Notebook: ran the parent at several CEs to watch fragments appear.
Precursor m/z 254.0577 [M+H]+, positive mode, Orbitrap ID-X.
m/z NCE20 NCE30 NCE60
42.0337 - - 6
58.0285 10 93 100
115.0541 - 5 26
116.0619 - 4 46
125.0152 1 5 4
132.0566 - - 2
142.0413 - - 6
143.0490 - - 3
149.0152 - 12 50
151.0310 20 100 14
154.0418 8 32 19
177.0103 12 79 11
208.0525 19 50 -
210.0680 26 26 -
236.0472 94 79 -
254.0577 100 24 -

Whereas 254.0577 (C12H13ClNO3+) is the most intense fragment under gentle conditions, 58.0285 (C2H4NO+) prevails under harsh ones.
Key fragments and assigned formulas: 236.0472 C12H11ClNO2+, 210.0680 C11H13ClNO+, 208.0525 C11H11ClNO+, 177.0103 C10H6ClO+, 154.0418 C8H9ClN+, 151.0310 C9H8Cl+, 149.0152 C9H6Cl+, 116.0619 C9H8+. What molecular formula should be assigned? C12H12ClNO3. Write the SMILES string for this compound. CN1C(=O)CC(C(=O)O)C1c1cccc(Cl)c1.
